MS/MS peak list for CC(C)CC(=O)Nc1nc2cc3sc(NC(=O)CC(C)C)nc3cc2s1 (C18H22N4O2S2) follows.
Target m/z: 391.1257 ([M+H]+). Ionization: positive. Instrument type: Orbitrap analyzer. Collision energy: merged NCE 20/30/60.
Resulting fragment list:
223.0107 999 C8H7N4S2+
307.0681 865 C13H15N4OS2+
391.1254 282 C18H23N4O2S2+
149.0230 160
57.0695 106 C4H9+
167.0338 43
180.9887 37
71.0852 31
